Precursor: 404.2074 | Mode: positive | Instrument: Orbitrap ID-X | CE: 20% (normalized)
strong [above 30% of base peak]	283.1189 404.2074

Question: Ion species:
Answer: [M+H]+
Question: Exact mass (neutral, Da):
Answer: 403.2008
Question: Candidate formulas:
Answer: C23H25N5O2 (-1.7 ppm), C17H30ClF4N3O (-3.0 ppm), C17H30ClN5O4 (+3.7 ppm); 43 CHNOPSFCl formulas within 5 ppm
Question: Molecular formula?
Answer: C23H25N5O2
Question: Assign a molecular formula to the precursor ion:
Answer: C23H26N5O2+
Question: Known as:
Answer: 5-ETHYL-N-{2-[ETHYL(PHENYL)AMINO]ETHYL}-4-OXO-4H,5H-PYRAZOLO[1,5-A]QUINOXALINE-2-CARBOXAMIDE
Question: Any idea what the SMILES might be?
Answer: CCN(CCNC(=O)c1cc2c(=O)n(CC)c3ccccc3n2n1)c1ccccc1
